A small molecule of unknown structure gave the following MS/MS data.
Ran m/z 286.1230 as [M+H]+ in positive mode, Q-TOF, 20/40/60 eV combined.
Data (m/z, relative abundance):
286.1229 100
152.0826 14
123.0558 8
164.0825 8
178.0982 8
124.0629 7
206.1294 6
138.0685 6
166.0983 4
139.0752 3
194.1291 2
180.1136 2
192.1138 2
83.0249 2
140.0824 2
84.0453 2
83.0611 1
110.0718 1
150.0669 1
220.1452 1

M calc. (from [M+H]+): 286.1230 - 1.0073 = 285.1157 Da
Filtering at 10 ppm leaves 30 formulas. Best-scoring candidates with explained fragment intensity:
C12H19N3O3S +3.5 ppm, 100%
C13H20NO4P +9.6 ppm, 97%
C9H15N7O4 -9.9 ppm, 99%
The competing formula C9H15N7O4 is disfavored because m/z 220.1452, explained by C12H19N3O3S as C12H18N3O+, is not a subformula ion of it.
The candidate C12H19N3O3S wins on explained fragment intensity; error +3.5 ppm, RDBE 5.
Going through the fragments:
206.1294 C11H16N3O+, loss of CH4O2S
178.0982 C9H12N3O+, loss of C3H8O2S
166.0983 C8H12N3O+, loss of C4H8O2S
164.0825 C8H10N3O+, loss of C4H10O2S
152.0826 C7H10N3O+, loss of C5H10O2S
124.0629 C6H8N2O+, loss of C6H12NO2S
123.0558 C6H7N2O+, loss of C6H13NO2S
Interpreted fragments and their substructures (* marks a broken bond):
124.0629 *c1nc(C)cc(OC)n1
123.0558 *c1nc(C)cc(OC)n1
Best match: 4-(4-methoxy-6-methylpyrimidin-2-yl)-6-methyl-1lambda6,4-thiazepane-1,1-dione (C12H19N3O3S), SMILES COc1cc(C)nc(N2CCS(=O)(=O)CC(C)C2)n1
Note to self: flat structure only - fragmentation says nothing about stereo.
